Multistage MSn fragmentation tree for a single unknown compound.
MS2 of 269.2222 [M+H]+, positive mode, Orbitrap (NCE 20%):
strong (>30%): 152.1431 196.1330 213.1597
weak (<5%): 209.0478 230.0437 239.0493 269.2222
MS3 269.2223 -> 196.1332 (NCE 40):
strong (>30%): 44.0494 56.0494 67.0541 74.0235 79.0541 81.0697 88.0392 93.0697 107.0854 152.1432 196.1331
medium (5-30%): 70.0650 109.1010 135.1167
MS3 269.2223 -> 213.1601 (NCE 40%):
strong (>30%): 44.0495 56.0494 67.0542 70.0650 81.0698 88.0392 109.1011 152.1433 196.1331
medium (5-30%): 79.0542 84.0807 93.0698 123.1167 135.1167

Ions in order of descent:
C15H29N2O2+ -(C4H11N)-> C11H18NO2+
C15H29N2O2+ -(C4H8)-> C11H21N2O2+
{"formula": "C15H28N2O2", "smiles": "CC(C)(C)OC(=O)N1CCC2(CCCCC2N)CC1"}
